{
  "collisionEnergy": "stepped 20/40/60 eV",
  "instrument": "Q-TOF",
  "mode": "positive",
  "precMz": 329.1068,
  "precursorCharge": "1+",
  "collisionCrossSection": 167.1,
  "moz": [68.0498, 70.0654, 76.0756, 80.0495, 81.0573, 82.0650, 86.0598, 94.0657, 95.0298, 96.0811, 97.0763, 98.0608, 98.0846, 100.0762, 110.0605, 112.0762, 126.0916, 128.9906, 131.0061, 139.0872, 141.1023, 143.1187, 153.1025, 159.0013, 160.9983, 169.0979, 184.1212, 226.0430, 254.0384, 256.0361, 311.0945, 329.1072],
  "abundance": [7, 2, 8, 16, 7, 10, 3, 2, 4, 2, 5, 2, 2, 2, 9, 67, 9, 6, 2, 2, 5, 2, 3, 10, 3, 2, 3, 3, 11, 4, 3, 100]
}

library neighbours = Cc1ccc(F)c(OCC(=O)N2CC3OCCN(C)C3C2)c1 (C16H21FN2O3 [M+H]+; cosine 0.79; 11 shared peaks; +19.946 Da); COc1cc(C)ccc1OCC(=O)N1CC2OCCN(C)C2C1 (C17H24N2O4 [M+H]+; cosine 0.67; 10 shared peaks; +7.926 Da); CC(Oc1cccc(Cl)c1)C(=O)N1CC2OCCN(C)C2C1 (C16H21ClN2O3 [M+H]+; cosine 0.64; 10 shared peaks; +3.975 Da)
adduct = [M+H]+
formula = C15H18ClFN2O3
smiles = O=C(COc1ccc(F)cc1Cl)N1CC2OCCN(C)C2C1
